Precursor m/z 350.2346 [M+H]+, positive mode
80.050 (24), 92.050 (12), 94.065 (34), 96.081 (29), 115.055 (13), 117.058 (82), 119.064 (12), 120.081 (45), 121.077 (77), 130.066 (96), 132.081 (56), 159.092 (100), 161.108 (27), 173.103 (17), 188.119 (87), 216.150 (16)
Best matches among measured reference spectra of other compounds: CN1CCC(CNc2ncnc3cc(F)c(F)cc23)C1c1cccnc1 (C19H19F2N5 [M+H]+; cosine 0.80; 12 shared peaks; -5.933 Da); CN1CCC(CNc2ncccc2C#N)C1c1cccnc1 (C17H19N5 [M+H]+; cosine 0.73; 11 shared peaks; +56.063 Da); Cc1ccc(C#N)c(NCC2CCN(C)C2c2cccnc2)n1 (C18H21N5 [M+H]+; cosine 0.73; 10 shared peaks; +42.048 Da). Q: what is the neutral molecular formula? C21H27N5. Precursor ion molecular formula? C21H28N5+. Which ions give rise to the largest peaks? 188.119 C11H14N3+, 159.092 C10H11N2+, 130.066 C9H8N+, 121.077 C7H9N2+, 117.058 C8H7N+. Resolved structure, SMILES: c1ncccc1C1C(CNc2nc(C3CC3)nc3c2CCC3)CCN1C. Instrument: Bruker timsTOF Pro 2. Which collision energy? 60 eV. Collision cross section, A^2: 184.1.
